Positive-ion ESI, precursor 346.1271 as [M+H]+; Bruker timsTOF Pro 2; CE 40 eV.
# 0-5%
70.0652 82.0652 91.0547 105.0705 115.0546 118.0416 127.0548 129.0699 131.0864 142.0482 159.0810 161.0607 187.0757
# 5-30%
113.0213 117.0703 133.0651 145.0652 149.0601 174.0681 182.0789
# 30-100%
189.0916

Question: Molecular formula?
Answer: C16H18F3NO4
Question: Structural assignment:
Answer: O=C(COCC(F)(F)F)N1CCCC1c1ccc2c(c1)OCCO2
